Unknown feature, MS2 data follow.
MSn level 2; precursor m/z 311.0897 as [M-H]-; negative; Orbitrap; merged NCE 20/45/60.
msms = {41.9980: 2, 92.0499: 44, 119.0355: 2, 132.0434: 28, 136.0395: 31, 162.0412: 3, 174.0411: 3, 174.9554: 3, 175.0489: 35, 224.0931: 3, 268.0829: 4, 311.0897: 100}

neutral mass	312.0971
precursor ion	C14H11N6O3-
formula	C14H12N6O3
rdbe	12
class	Pteridines and derivatives
smiles	c12ncc(CNc3ccc(C(=O)O)cc3)nc1c(=O)nc(N)[nH]2
